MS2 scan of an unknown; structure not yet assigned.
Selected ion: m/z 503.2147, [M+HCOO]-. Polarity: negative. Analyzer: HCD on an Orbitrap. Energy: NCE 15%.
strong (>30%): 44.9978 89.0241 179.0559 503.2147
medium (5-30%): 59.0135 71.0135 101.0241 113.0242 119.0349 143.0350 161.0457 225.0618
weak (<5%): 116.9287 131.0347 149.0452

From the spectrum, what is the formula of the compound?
C22H34O10
Deduced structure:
C=C(C(=O)OC)C1CCC2(C)C(OC3OC(CO)C(O)C(O)C3O)CC(=O)C(C)C2C1O
